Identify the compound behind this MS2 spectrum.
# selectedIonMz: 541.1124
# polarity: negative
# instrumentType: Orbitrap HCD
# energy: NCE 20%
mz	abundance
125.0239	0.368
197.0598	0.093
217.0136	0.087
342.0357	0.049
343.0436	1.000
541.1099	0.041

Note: [M-H]- assumed; M = 541.1124 + 1.0073 = 542.1197 Da.
Exam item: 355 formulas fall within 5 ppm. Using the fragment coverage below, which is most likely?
C29H25F3O3S2 -0.1 ppm, 100%
C23H19FN6O9 -0.1 ppm, 100%
C20H24Cl2N8O6 +0.2 ppm, 100%
C23H24F6O6S -0.2 ppm, 100%
C30H22O10 -3.0 ppm, 100%
Candidate C30H22O10 preferred (-3.0 ppm, RDBE 20); candidates such as C29H25F3O3S2 achieve the same coverage only with more heteroatom kinds.
Observed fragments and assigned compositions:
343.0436 C17H11O8-, loss of C13H10O2
342.0357 C17H10O8-, loss of C13H11O2
217.0136 C11H5O5-, loss of C19H16O5
197.0598 C13H9O2-, loss of C17H12O8
125.0239 C6H5O3-, loss of C24H16O7
Substructure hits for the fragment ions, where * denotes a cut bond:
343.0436 *C(C(=O)c1c(O)cc(O)cc1O)c1coc2cc(O)cc(O)c2c1=O
342.0357 *C(C(=O)c1c(O)cc(O)cc1O)c1coc2cc(O)cc(O)c2c1=O
217.0136 *C(=O)C(*)c1coc2cc(O)cc(O)c2c1=O
197.0598 *C(c1ccc(O)cc1)c1ccc(O)cc1
The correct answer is Chamaechromone, C30H22O10, SMILES O=C(c1c(O)cc(O)cc1O)C(c1coc2cc(O)cc(O)c2c1=O)C(c1ccc(O)cc1)c1ccc(O)cc1.
Which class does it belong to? Linear 1,3-diarylpropanoids / Chalcones and dihydrochalcones
